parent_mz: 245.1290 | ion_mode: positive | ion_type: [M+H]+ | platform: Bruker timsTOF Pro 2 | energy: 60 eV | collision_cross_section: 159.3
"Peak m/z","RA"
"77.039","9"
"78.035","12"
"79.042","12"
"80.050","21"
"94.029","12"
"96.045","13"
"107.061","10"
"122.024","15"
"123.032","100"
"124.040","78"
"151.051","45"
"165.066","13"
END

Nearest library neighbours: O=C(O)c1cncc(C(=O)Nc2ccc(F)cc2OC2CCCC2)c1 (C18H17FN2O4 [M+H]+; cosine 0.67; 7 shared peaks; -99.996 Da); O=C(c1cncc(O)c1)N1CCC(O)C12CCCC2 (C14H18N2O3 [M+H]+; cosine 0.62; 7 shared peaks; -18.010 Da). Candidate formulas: C7H16N8S (-0.6 ppm), C9H19F3N2S (-1.6 ppm), C14H16N2O2 (+2.2 ppm); 12 CHNOPSFCl formulas within 10 ppm. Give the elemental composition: C14H16N2O2. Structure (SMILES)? O=C(OC(C#C)C1CC1)c1ccnc(N(C)C)c1.
